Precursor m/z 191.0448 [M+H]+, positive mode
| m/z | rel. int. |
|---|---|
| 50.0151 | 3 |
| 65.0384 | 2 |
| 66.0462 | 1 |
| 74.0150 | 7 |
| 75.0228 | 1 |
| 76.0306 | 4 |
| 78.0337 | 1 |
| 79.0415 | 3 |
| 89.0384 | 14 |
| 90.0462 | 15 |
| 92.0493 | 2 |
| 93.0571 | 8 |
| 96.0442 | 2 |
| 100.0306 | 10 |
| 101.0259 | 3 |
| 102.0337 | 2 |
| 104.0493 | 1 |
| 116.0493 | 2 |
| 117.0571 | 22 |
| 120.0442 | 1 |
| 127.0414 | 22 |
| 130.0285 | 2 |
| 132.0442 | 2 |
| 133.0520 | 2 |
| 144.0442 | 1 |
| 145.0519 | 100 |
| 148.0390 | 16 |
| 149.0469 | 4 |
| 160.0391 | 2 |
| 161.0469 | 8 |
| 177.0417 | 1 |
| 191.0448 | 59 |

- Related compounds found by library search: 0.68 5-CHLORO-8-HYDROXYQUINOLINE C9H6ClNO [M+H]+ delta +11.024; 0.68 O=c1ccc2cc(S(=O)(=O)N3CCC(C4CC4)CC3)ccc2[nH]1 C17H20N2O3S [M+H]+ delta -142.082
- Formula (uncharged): C9H6N2O3
- Main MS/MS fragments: 145.0519 C9H7NO+, 127.0414 C9H5N+, 117.0571 C8H7N+
- List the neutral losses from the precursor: NO2 (a nitro radical) to 145.0519
- What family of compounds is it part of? Quinolines and derivatives / Nitroquinolines and derivatives
- Putative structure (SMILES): c1ccnc2c(O)ccc([N+](=O)[O-])c12
- Compound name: Nitroxoline
- Instrument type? Orbitrap ID-X, MSn scans merged into one pseudo-MS2
- Which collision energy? stepped or merged NCE 20/30/40/60
